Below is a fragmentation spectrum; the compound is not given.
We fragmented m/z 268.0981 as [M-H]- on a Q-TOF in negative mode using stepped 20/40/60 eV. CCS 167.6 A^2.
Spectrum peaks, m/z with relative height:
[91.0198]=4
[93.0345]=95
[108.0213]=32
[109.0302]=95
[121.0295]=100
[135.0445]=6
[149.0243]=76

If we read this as [M-H]-, the neutral should be 268.0981 + 1.0073 = 269.1054 Da.
Of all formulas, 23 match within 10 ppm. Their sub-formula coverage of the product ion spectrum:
C16H15NO3 +0.7 ppm, 100%
C9H15N7OS -1.9 ppm, 100%
C13H16FNO4 -3.6 ppm, 100%
C11H16ClN5O +3.9 ppm, 100%
C10H16N5O2P +4.5 ppm, 100%
Rather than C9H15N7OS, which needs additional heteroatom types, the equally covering C16H15NO3 is selected (+0.7 ppm, RDBE 10).
Annotated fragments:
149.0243 C8H5O3-, loss of C8H9N
135.0445 C8H7O2-, loss of C8H7NO
121.0295 C7H5O2-, loss of C9H9NO
109.0302 C6H5O2-, loss of C10H9NO
108.0213 C6H4O2-, loss of C10H10NO
93.0345 C6H5O-, loss of C10H9NO2
91.0198 C6H3O-, loss of C10H11NO2
Possible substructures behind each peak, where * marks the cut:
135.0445 *C1COc2ccccc2O1
121.0295 *COc1ccccc1O*
109.0302 *Oc1ccccc1O*
108.0213 *Oc1ccccc1O*
Everything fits N-(3-methylphenyl)-2,3-dihydro-1,4-benzodioxine-2-carboxamide, C16H15NO3, SMILES Cc1cccc(NC(=O)C2COc3ccccc3O2)c1.
